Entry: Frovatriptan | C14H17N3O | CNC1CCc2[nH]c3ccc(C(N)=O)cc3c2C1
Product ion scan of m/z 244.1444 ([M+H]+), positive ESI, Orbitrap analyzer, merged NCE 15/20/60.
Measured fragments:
strong (>30%): 168.081 [C12H10N+] 213.102 [C13H13N2O+]
medium (5-30%): 128.062 [C10H8+] 143.085 154.065 [C11H8N+] 155.073 [C11H9N+] 167.073 [C12H9N+] 170.096 [C12H12N+] 187.087 [C11H11N2O+] 244.144 [C14H18N3O+]
weak (<5%): 44.013 [CH2NO+] 169.089 [C12H11N+]
